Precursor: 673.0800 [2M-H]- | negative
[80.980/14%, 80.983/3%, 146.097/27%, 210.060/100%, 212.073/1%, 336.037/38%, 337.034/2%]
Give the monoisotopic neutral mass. 337.0442. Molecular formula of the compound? C15H15NO4S2. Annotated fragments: 336.037 C15H14NO4S2-, 210.060 C10H12NO2S-, 146.097 C10H12N-, 80.980 C4HS-. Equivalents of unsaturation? 9. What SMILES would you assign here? CC1CCN(S(=O)(=O)c2cc(C(=O)O)cs2)c2ccccc21. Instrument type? Bruker timsTOF Pro 2. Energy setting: 40 eV. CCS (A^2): 237.9.
